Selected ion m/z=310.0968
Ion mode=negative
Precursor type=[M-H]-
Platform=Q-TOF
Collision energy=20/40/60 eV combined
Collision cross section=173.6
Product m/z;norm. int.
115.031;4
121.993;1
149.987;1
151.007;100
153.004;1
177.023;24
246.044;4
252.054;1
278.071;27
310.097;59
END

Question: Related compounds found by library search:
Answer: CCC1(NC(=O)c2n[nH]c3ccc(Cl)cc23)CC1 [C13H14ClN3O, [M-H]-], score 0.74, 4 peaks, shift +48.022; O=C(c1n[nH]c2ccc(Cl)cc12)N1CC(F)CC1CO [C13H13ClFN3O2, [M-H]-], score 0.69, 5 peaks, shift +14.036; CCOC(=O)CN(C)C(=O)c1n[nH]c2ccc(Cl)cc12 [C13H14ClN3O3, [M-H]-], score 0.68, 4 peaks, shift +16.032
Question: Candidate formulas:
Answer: C14H18ClN3O3 (+1.3 ppm), C20H13N3O (-5.7 ppm), C12H17ClF3N3O (+9.2 ppm); 41 CHNOPSFCl formulas within 10 ppm
Question: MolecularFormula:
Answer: C14H18ClN3O3
Question: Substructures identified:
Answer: amide; methoxy; benzene ring; pyrazole; aryl chloride
Question: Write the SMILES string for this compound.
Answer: COCCN(CCOC)C(=O)c1n[nH]c2ccc(Cl)cc12
